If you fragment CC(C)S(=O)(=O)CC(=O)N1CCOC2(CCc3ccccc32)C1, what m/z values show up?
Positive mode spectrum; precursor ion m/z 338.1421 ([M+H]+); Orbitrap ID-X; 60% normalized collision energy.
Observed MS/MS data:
[158.0960] 3 <C11H12N+>;
[155.0600] 6;
[145.0645] 11 <C10H9O+>;
[129.0695] 100 <C10H9+>;
[128.0617] 56 <C10H8+>;
[86.0597] 15 <C4H8NO+>;
[85.0519] 5 <C4H7NO+>;
[60.0441] 3 <C2H6NO+>;
[45.0333] 3 <C2H5O+>;
[44.0493] 5 <C2H6N+>;
[42.0337] 3 <C2H4N+>
